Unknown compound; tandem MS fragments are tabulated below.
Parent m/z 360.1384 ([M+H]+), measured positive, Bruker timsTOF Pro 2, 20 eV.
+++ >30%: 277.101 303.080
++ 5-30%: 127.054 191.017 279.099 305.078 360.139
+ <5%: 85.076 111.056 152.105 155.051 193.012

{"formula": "C18H21N3O3S", "groups": "sulfonamide, urea, benzene ring, piperazine", "smiles": "O=C(NC1CC1)N1CCN(S(=O)(=O)c2ccc3ccccc3c2)CC1"}
